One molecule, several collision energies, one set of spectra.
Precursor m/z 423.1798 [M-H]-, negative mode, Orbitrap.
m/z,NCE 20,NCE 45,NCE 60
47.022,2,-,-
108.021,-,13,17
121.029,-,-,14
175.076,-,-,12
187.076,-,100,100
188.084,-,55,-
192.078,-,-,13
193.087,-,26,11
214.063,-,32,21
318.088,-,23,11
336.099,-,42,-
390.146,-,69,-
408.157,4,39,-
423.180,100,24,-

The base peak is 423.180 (C25H27O6-) when the collision energy is low and 187.076 (C12H11O2-) when it is high.
{"fragments": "408.157 C24H24O6-, 390.146 C24H22O5-, 336.099 C20H16O5-, 318.088 C20H14O4-, 214.063 C13H10O3-, 193.087 C11H13O3-, 192.078 C11H12O3-, 188.084 C12H12O2-", "formula": "C25H28O6", "class": "Phenylpropanoids and polyketides / Stilbenes", "name": "Dihydromunduletone", "smiles": "COc1c(CC(=O)c2cc3c(cc2O)OC(C)(C)C(O)C3)ccc2c1C=CC(C)(C)O2"}
